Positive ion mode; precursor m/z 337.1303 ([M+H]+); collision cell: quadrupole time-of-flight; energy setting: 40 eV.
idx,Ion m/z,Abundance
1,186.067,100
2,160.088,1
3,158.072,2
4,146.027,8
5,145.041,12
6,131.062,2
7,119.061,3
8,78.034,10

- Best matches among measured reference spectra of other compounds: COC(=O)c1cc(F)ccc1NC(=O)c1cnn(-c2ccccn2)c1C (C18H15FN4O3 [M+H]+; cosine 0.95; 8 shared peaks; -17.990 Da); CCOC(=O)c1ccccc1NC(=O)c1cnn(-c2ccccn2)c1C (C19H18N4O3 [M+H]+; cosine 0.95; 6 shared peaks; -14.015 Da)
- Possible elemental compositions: C18H16N4O3 (+2.3 ppm), C8H23ClFN6O3P (-3.4 ppm), C18H19ClF2N2 (+7.6 ppm), C13H14F2N8O (-8.4 ppm); 66 CHNOPSFCl formulas within 10 ppm
- Top-ranked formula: C18H16N4O3
- MS2 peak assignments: 186.067 C10H8N3O+, 78.034 C5H4N+
- RDBE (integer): 13
- Structural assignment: COC(=O)c1ccccc1NC(=O)c1cnn(-c2ccccn2)c1C
